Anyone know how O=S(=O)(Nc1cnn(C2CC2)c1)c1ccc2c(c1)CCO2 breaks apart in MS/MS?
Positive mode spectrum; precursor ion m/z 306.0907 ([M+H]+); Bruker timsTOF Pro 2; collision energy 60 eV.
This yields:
- abundant (>30%): 68.0377,91.0550,94.0407,95.0485,119.0497
- less abundant (5-30%): 65.0395,67.0301,77.0396,95.0609,96.0564,107.0498,122.0725,135.0447,167.0171
- low abundance (<5%): 68.0506,78.0349,82.0409,105.0450,111.0269,147.0553
